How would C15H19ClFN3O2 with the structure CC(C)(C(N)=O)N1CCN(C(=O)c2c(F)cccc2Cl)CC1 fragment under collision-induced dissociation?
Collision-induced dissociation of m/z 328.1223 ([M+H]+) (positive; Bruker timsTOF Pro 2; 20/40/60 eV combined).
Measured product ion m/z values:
dominant (>30%): [156.986 [C7H3ClFO+],226.043 [C11H10ClFNO+],283.102 [C14H17ClFN2O+],328.123 [C15H20ClFN3O2+]]
intermediate (5-30%): [128.990 [C6H3ClF+]]
minor (<5%): [200.028 [C9H8ClFNO+],240.059 [C12H12ClFNO+],243.070 [C11H13ClFN2O+]]
CCS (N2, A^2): 174.7
